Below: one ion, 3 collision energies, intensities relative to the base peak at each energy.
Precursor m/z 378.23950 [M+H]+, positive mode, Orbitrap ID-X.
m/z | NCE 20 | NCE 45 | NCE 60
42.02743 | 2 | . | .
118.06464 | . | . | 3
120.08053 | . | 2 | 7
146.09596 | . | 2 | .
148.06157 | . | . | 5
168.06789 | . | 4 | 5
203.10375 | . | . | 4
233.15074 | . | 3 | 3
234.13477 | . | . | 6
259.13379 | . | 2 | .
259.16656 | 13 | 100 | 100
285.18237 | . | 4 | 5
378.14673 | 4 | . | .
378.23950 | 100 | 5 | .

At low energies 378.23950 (C21H28N7+) dominates the spectrum; 259.16656 (C13H19N6+) does so at high energies.
Question: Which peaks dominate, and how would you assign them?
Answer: 259.16656 C13H19N6+
Question: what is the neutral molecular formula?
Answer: C21H27N7
Question: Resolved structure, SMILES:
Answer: Cn1ncc2c(N3CCCCC3)nc(N3CCN(c4ccccc4)CC3)nc21
Question: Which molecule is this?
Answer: 1-methyl-6-(4-phenylpiperazin-1-yl)-4-(piperidin-1-yl)-1H-pyrazolo[3,4-d]pyrimidine
